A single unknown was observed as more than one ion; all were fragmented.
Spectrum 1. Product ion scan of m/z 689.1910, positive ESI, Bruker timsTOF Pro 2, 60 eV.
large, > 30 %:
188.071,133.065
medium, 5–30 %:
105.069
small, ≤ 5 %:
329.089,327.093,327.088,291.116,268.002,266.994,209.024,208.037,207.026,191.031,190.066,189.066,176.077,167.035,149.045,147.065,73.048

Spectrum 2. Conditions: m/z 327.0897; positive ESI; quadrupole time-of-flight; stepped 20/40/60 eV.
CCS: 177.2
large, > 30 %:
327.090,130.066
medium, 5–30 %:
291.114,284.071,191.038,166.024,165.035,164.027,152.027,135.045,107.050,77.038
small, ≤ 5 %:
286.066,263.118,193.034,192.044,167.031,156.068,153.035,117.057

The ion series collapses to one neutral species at 344.0919 from 689.1910 as [2M+H]+; 344.0930 from 327.0897 as [M+H-H2O]+.
Q: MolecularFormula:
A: C18H17ClN2O3
Q: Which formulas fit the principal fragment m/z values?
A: from the [2M+H]+ precursor, 188.071 C11H10NO2+
Q: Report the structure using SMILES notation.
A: c1(CO)ccc(Cl)c(NCc2ncc(-c3cccc(OC)c3)o2)c1
